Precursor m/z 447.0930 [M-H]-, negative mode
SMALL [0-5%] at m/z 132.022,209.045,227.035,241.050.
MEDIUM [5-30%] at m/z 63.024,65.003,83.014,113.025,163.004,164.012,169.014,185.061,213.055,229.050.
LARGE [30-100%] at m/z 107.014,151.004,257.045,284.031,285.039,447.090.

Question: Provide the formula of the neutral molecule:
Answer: C21H20O11
Question: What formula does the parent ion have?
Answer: C21H19O11-
Question: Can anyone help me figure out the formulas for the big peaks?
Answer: 285.039 C15H9O6-, 284.031 C15H8O6-, 257.045 C14H9O5-, 151.004 C7H3O4-, 107.014 C6H3O2-
Question: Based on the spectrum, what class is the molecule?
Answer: Phenylpropanoids and polyketides > Flavonoids > Flavonoid glycosides
Question: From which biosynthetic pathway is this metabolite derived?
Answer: Shikimates and Phenylpropanoids > Flavonoids
Question: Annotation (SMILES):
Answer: O=c1c(OC2OC(CO)C(O)C(O)C2O)c(-c2ccc(O)cc2)oc2cc(O)cc(O)c12
Question: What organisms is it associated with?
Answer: Camellia sinensis, Phaseolus vulgaris, Ginkgo biloba and others
Question: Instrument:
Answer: Orbitrap ID-X
Question: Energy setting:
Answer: stepped or merged NCE 20/45/60
